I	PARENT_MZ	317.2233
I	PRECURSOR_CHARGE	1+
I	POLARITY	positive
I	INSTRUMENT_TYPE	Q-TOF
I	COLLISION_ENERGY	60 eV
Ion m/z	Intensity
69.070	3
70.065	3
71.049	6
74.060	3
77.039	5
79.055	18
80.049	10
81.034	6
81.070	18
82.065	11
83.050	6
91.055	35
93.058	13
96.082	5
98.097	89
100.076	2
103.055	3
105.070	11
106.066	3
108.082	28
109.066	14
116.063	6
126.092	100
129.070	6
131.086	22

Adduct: [M+H]+
Neutral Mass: 316.2151
Precursor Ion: C19H29N2O2+
Fragments: 131.086 C10H11+; 126.092 C7H12NO+; 108.082 C7H10N+; 98.097 C6H12N+; 91.055 C7H7+
Diagnostic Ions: 91.055 = benzyl/tropylium
Formula: C19H28N2O2
Rdbe: 7
Groups: amide; secondary amine; benzene ring; morpholine
Smiles: O=C(C1CCCNCC1)N1CCOC(CCc2ccccc2)C1
